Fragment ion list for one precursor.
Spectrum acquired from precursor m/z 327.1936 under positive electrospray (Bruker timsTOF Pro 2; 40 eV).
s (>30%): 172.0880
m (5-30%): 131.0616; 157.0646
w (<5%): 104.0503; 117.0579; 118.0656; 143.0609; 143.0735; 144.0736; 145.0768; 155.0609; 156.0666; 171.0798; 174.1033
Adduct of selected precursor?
[M+H]+
Formula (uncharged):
C17H22N6O
Canonical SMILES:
CN1C(=O)NC2CN(Cc3cn(C)nc3-c3ccncc3)CCC21
